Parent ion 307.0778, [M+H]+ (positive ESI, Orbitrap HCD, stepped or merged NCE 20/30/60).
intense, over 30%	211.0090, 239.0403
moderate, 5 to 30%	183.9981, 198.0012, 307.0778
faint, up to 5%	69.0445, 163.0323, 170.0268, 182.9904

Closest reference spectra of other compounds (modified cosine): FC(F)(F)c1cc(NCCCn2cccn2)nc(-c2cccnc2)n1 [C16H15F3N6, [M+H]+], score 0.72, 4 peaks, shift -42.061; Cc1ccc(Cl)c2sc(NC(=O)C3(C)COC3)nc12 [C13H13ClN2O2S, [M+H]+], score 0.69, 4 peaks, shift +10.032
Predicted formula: C14H15ClN4S
What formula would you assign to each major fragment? 239.0403 C11H12ClN2S+; 211.0090 C9H8ClN2S+; 183.9981 C8H7ClNS+
How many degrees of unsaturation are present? 9
Putative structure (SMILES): c1(Cl)cc(C)c2nc(NCCCn3ccnc3)sc2c1
